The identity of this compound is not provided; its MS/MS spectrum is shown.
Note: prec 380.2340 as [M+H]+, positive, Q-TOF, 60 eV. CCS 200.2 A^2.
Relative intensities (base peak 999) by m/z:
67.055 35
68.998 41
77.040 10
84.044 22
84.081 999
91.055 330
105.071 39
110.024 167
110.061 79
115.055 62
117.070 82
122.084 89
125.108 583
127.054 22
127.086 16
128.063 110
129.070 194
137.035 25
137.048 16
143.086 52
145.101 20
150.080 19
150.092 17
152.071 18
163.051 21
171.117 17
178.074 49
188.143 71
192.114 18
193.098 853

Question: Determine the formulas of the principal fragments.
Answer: 193.098 C10H13N2O2+, 125.108 C7H13N2+, 84.081 C5H10N+
Question: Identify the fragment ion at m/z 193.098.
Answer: C10H13N2O2+
Question: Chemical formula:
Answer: C23H29N3O2
Question: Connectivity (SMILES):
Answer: Cc1nc(C(C)(C)C)[nH]c(=O)c1C(=O)N1C2CCC1CC(c1ccccc1)C2
